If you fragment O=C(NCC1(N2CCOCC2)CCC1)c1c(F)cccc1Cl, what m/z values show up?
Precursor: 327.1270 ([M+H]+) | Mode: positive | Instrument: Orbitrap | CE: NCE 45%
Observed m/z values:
abundant, >30% | 156.9848
less abundant, 5-30% | 174.0115, 88.0753
low abundance, <5% | 240.0588, 154.1223, 138.0711, 126.0911, 67.0538
